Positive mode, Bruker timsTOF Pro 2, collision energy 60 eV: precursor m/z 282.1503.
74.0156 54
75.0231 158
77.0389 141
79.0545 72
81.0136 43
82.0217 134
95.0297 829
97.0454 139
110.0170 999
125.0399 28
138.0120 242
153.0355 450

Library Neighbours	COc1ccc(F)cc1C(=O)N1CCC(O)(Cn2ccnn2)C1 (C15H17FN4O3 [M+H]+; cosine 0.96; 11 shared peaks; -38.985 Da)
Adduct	[M+H]+
Neutral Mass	281.1427
Candidate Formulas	C15H20FNO3 (+1.1 ppm), C12H21F2NO4 (-3.0 ppm), C10H23N3O4S (+7.5 ppm), C8H23N7S2 (-9.3 ppm), C13H19F4NO (+9.8 ppm); 17 CHNOPSFCl formulas within 10 ppm
Formula	C15H20FNO3
Fragments	153.0355 C8H6FO2+, 138.0120 C7H3FO2+, 110.0170 C6H3FO+, 95.0297 C6H4F+, 75.0231 C6H3+
Groups	amide; methoxy; benzene ring; aryl fluoride
Smiles	COCC1(CCNC(=O)c2cc(F)ccc2OC)CC1
